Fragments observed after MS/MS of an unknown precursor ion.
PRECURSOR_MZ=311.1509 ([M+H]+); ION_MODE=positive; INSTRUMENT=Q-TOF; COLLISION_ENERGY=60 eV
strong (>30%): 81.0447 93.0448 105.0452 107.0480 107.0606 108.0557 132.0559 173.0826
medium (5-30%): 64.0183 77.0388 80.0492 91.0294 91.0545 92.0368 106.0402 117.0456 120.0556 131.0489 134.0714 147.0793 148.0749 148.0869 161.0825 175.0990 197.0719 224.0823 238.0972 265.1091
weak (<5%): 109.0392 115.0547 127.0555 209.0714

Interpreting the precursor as [M+H]+ gives M = 311.1509 - 1.0073, i.e. 310.1436 Da.
Of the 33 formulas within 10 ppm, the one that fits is C17H18N4O2 (+2.1 ppm, RDBE 11).
Which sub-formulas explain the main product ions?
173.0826 C9H9N4+, loss of C8H10O2
148.0749 C9H10NO+, loss of C8H9N3O
134.0714 C7H8N3+, loss of C10H11NO2
132.0559 C7H6N3+, loss of C10H13NO2
107.0480 C7H7O+, loss of C10H12N4O
What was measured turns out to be Cc1nc(N2CCOC(c3cccc(O)c3)C2)c2cc[nH]c2n1, i.e. C17H18N4O2.
Any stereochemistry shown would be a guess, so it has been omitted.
